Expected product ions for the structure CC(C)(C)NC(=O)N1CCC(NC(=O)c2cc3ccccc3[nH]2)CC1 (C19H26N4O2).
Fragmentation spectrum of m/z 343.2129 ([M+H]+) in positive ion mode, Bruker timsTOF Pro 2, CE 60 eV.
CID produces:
| Product m/z | int |
| :-: | :-: |
| 84.0818 | 11 |
| 89.0395 | 36 |
| 116.0503 | 45 |
| 118.0658 | 5 |
| 144.0451 | 100 |
CCS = 188.3
